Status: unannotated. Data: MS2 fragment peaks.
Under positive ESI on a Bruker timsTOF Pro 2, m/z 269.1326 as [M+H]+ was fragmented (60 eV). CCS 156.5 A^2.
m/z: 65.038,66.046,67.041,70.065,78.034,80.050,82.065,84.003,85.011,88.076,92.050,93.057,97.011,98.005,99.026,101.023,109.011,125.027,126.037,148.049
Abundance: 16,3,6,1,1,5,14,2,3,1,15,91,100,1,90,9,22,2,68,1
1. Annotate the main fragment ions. 99.026 C5H7S+; 97.011 C5H5S+; 93.057 C6H7N+
2. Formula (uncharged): C13H20N2O2S
3. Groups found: amide, tertiary amine, morpholine, thiophene
4. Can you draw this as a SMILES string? CCC(=O)NCC(c1cccs1)N1CCOCC1
5. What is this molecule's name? N-[2-(morpholin-4-yl)-2-(thiophen-2-yl)ethyl]propanamide
